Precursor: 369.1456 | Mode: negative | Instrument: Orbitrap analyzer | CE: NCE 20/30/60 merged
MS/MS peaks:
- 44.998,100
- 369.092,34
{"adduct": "[M+HCOO]-", "candidate_formulas": "C19H20N2O3 (0.0 ppm), C11H22ClFN6O2 (-0.9 ppm), C13H26Cl2N4O (-3.0 ppm); 21 CHNOPSFCl formulas within 5 ppm", "formula": "C19H20N2O3", "smiles": "O=C(c1cncc(-c2ccc3c(c2)CCO3)c1)N1CCCC1CO"}
